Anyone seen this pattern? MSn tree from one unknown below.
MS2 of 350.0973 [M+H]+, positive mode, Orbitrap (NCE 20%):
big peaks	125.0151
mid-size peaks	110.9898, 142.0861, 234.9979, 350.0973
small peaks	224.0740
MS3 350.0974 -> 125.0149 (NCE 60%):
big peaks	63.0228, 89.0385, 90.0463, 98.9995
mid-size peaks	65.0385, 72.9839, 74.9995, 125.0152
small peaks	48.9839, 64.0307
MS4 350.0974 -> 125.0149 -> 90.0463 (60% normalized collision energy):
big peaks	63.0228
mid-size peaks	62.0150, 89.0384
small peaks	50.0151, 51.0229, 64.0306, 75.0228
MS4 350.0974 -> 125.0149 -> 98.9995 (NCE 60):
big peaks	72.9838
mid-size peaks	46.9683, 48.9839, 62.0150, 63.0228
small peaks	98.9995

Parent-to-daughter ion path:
C18H21ClNO2S+ -(C11H15NO2S)-> C7H6Cl+ -(Cl)-> C7H6+
C18H21ClNO2S+ -(C11H15NO2S)-> C7H6Cl+ -(C2H2)-> C5H4Cl+
FORMULA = C18H20ClNO2S
SMILES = O=C(c1ccsc1)N1CCC(COCc2ccc(Cl)cc2)CC1
